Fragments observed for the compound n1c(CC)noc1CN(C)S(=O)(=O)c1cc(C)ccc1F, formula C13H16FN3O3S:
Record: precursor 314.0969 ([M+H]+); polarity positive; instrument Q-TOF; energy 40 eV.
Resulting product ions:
```text
Peak: 83.0298, Intensity: 9
Peak: 107.0501, Intensity: 2
Peak: 109.0454, Intensity: 100
Peak: 125.0397, Intensity: 6
Peak: 137.0516, Intensity: 28
Peak: 173.0071, Intensity: 81
Peak: 216.0492, Intensity: 5
```
Collision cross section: 165.5
